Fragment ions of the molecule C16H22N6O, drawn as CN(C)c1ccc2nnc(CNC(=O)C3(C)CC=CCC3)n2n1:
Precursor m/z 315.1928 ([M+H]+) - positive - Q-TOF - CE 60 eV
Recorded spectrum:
strong (>30%): 93.0448 95.0856 [C7H11+] 176.0938 [C8H10N5+] 67.0543 [C5H7+] 164.0936 [C7H10N5+]
medium (5-30%): 121.0513 [C5H5N4+] 82.0653 [C5H8N+] 105.0573 [C7H7N+]
